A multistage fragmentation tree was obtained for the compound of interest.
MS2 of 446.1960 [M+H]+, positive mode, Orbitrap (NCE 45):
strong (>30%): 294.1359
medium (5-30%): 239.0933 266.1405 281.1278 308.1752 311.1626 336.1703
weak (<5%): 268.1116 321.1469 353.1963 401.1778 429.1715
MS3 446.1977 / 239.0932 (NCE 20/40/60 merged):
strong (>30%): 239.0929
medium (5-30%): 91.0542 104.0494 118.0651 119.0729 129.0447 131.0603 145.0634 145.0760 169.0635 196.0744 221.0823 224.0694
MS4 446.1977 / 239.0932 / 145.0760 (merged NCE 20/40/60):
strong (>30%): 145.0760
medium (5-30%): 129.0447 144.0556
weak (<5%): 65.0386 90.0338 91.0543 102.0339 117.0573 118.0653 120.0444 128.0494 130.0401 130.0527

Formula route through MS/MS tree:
C20H28N7O3S+, minus C7H17N3O2S gives C13H11N4O+, minus C4H2N2O gives C9H9N2+
{"formula": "C20H27N7O3S", "class": "Organoheterocyclic compounds > Diazinanes > Piperazines", "smiles": "CCS(=O)(=O)N1CCN(c2ccc(Nc3ncc(C(N)=O)c(NC4CC4)n3)cc2)CC1", "name": "Cerdulatinib"}
